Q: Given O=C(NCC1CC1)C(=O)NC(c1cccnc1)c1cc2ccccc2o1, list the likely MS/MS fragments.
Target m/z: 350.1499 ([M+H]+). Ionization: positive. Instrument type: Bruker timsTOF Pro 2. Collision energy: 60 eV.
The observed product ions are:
mz 131.0492 intensity 8 (C9H7O+);
mz 152.0625 intensity 14;
mz 153.0691 intensity 8;
mz 154.0666 intensity 5;
mz 178.0652 intensity 6 (C13H8N+);
mz 179.0731 intensity 7 (C13H9N+);
mz 180.0812 intensity 79 (C13H10N+);
mz 181.0650 intensity 10;
mz 207.0678 intensity 13 (C14H9NO+);
mz 208.0760 intensity 82 (C14H10NO+);
mz 209.0836 intensity 100 (C14H11NO+);
mz 223.0864 intensity 6 (C14H11N2O+)
